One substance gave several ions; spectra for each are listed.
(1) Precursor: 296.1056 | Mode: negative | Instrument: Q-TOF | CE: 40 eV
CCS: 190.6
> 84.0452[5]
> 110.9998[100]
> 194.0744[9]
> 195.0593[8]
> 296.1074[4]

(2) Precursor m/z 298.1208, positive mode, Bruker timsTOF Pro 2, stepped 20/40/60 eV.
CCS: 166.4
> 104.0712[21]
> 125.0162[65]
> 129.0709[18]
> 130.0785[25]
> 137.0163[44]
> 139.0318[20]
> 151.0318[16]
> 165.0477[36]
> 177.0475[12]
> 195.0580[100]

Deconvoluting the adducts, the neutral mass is 297.1129 from 296.1056 as [M-H]-, 297.1135 from 298.1208 as [M+H]+.
FORMULA	C15H20ClNO3
FRAGMENTS	from the [M+H]+ precursor, 195.0580 C11H12ClO+, 165.0477 C10H10Cl+, 137.0163 C8H6Cl+, 130.0785 C10H10+, 125.0162 C7H6Cl+
NAME	4-{[4-(4-chlorophenyl)oxan-4-yl]amino}butanoic acid
SMILES	O=C(O)CCCNC1(c2ccc(Cl)cc2)CCOCC1
